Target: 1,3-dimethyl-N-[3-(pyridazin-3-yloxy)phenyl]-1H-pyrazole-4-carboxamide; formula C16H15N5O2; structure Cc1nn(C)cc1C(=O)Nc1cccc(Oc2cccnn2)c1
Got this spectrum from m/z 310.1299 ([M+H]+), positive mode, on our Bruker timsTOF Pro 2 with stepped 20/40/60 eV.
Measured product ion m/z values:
mz = { 82.0283,97.0762,123.0555,214.0617,292.1201,310.1306 };
height = { 0.02,0.30,1.00,0.06,0.08,0.33 };
ann = ["","C5H9N2+","C6H7N2O+","C11H8N3O2+","C16H14N5O+","C16H16N5O2+"]
CCS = 169.8
